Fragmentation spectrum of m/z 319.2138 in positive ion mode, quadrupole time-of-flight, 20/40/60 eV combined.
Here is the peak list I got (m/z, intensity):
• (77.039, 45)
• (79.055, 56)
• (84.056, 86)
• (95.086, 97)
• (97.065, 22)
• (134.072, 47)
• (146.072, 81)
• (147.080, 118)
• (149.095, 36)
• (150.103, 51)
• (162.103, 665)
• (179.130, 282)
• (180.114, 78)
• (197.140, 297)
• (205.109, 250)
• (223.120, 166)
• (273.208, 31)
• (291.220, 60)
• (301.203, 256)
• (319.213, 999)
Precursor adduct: [M+H]+
How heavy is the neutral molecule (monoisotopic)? 318.2056
Give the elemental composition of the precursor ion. C17H27N4O2+
Propose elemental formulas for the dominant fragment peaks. 301.203 C17H25N4O+; 223.120 C10H15N4O2+; 205.109 C10H13N4O+; 197.140 C9H17N4O+; 179.130 C9H15N4+; 162.103 C9H12N3+; 147.080 C10H11O+; 95.086 C7H11+
Suggest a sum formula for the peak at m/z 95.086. C7H11+
Neutral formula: C17H26N4O2
Degree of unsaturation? 7
Inferred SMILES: C1C(c2nncn2C)CC(O)C1CNC(=O)C(C1CC1)C1CC1
